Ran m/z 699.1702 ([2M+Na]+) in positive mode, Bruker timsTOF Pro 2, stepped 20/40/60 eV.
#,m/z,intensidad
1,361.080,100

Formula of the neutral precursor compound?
C16H16F2N2O2S
RDBE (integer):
9
